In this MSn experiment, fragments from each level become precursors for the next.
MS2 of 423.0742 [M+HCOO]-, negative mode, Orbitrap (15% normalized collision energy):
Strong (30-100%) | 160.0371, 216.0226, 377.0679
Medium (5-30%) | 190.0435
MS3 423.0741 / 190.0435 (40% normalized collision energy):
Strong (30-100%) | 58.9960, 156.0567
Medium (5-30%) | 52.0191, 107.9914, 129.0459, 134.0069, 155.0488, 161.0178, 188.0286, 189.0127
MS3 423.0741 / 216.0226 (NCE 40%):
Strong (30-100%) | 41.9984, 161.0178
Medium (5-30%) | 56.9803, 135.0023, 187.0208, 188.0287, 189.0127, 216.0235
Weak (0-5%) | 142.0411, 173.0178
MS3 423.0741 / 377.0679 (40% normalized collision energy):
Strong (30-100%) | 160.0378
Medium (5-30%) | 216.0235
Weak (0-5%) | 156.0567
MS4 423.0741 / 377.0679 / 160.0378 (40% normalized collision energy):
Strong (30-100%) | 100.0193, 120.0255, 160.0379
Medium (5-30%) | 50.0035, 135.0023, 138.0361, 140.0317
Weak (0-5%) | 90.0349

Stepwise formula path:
C18H14F3N4O3S-, minus CH2O2 gives C17H12F3N4OS-, minus C10H7N3OS gives C7H5F3N-
Formula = C17H13F3N4OS
Smiles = O=C(NCc1nccnc1-c1ccsc1)Nc1ccc(C(F)(F)F)cc1
